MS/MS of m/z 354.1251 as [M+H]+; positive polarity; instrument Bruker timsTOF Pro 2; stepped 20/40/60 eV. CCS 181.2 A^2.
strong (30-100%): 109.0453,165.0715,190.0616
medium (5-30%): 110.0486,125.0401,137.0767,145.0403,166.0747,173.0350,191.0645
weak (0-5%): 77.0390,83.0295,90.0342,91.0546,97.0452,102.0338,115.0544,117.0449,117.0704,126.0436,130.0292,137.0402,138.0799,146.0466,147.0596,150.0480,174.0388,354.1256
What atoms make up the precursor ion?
C19H17FN3O3+
m/z 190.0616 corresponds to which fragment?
C9H8N3O2+
Neutral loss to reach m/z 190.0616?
C10H9FO
Neutral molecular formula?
C19H16FN3O3
double_bond_equivalents:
13
Groups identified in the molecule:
amide; benzene ring; aryl fluoride
Connectivity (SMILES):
O=C(NC1CCCOc2ccc(F)cc21)c1n[nH]c(=O)c2ccccc12
Which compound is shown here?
N-(7-fluoro-2,3,4,5-tetrahydro-1-benzoxepin-5-yl)-4-oxo-3,4-dihydrophthalazine-1-carboxamide
